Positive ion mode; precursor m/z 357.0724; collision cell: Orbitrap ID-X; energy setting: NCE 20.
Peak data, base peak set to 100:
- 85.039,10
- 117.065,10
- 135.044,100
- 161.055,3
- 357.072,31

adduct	[M+H]+
candidate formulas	C18H16N2O2S2 (-0.6 ppm), C14H13FN2O8 (-1.3 ppm), C14H19ClF2O4S (-2.6 ppm), C16H17ClO7 (-3.2 ppm), C7H19ClF2N6O2S2 (-4.6 ppm); 73 CHNOPSFCl formulas within 5 ppm
formula	C18H16N2O2S2
precursor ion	C18H17N2O2S2+
smiles	c1nc(SCc2ccc3c(c2)OCO3)c2c3c(sc2n1)CCCC3
